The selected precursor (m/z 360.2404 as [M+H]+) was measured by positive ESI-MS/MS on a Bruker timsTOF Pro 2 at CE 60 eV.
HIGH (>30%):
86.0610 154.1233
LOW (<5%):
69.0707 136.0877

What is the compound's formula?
C19H29N5O2
Which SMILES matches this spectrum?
Cc1nccnc1N1CCN(C(=O)C2COCCN2C2CCCC2)CC1
